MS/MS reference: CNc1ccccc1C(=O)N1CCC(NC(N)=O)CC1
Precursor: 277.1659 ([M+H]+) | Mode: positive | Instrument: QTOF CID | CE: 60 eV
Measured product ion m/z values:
77.039 100 C6H5+
79.055 35 C6H7+
89.039 14 C7H5+
91.055 38 C7H7+
105.035 5 C7H5O+
106.066 40 C7H8N+
116.050 46 C8H6N+
134.061 17 C8H8NO+
CCS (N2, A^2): 159.5
